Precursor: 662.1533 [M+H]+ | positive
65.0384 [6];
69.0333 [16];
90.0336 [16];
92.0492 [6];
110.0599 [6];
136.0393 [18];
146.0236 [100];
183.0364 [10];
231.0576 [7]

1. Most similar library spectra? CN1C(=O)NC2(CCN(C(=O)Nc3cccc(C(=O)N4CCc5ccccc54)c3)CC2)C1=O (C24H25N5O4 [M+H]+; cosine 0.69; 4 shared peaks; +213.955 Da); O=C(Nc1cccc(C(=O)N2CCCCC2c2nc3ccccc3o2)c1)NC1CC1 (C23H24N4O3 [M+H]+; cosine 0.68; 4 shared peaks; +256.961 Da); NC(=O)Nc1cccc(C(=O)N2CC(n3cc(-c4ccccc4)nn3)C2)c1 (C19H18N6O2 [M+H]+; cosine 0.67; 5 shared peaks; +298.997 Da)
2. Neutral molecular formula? C32H23ClF3N7O4
3. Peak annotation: 183.0364 C8H5F2N2O+, 92.0492 C6H6N+, 90.0336 C6H4N+, 69.0333 C4H5O+
4. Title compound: EGFR-IN-8
5. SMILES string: O=C(Nc1cccc(-c2nc(-c3ccc(NC(=O)c4cccnc4)cc3Cl)no2)c1)Nc1ccc(NC(=O)C2CC2)c(C(F)(F)F)c1
6. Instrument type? Orbitrap ID-X
7. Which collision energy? NCE 60
